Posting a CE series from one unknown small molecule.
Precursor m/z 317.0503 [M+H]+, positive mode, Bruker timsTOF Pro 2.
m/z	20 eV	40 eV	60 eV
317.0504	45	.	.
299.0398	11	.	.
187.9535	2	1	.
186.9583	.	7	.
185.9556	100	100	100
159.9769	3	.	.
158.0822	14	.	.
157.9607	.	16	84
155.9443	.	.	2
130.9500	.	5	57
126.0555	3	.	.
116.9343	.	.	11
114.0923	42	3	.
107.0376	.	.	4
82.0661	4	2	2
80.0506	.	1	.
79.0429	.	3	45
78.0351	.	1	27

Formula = C12H17BrN2O3
Name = [(2S,4S)-1-(4-bromo-1-methyl-1H-pyrrole-2-carbonyl)-4-methoxypyrrolidin-2-yl]methanol
Smiles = COC1CC(CO)N(C(=O)c2cc(Br)cn2C)C1
